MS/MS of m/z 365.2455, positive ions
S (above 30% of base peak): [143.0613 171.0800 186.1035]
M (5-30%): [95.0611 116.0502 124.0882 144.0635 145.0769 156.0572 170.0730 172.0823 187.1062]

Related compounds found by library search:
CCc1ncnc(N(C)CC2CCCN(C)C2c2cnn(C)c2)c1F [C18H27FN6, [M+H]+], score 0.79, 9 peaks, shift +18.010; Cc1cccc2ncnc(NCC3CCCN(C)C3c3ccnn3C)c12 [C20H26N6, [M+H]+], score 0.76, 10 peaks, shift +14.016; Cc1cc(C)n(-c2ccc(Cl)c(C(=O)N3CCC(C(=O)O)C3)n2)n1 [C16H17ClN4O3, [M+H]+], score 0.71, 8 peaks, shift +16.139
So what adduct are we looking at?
[M+H]+
If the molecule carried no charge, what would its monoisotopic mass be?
364.2375
Which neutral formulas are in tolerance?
C21H28N6 (+1.9 ppm), C20H32N2O4 (+5.5 ppm), C14H33N6O3P (+8.4 ppm), C22H33FO3 (-8.6 ppm); 27 CHNOPSFCl formulas within 10 ppm
What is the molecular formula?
C21H28N6
Can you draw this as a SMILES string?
Cc1cccc2c(N(C)CC3CCCN(C)C3c3cnn(C)c3)ncnc12
Best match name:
N,8-dimethyl-N-{[(2R,3S)-1-methyl-2-(1-methyl-1H-pyrazol-4-yl)piperidin-3-yl]methyl}quinazolin-4-amine
Instrument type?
Bruker timsTOF Pro 2
CE:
60 eV
Collision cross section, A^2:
190.3
